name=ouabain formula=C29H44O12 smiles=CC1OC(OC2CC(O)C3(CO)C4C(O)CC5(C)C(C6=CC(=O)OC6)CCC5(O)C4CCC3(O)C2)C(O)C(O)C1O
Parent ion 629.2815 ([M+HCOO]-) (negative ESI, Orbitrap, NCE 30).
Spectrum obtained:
59.0136 (17), 71.0136 (6), 89.0242 (15), 101.0242 (5), 163.0611 (8), 353.1734 (21), 371.1839 (33), 401.1946 (9), 419.2050 (38), 437.2157 (100), 583.2735 (12)
